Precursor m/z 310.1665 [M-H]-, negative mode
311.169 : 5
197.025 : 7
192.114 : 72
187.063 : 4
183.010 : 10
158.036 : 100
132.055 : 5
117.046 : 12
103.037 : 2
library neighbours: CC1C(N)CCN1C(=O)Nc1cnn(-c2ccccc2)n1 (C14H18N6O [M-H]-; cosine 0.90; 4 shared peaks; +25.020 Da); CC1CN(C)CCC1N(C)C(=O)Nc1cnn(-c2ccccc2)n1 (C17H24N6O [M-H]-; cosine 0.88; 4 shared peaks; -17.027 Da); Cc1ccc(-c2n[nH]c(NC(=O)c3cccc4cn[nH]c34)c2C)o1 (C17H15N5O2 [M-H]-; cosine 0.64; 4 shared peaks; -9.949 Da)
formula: C17H21N5O
fragments: 187.063 C9H7N4O-
groups: urea; benzene ring
smiles: O=C(Nc1cnn(-c2ccccc2)n1)N1CCC1C1CCCC1
instrument: Bruker timsTOF Pro 2
collision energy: 40 eV
ccs: 194.7
